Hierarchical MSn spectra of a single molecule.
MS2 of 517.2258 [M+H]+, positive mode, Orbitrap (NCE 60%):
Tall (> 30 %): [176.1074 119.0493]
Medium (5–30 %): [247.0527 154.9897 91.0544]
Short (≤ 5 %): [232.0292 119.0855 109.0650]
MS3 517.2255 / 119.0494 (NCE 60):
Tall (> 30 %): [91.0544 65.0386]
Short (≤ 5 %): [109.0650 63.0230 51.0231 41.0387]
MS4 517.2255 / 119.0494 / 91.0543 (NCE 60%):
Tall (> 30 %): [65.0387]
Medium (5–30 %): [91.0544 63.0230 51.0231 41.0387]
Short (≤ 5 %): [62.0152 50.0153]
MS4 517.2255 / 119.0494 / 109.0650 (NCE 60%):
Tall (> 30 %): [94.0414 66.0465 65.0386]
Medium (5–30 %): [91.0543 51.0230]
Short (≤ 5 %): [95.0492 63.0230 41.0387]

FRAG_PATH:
C31H34ClN2O3+, minus C23H27ClN2O2 gives C8H7O+, minus CO gives C7H7+
Question: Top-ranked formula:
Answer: C31H33ClN2O3
Question: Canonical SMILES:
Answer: Cc1ccc(C(=O)N(CCCN)C(c2oc3cc(Cl)ccc3c(=O)c2Cc2ccccc2)C(C)C)cc1
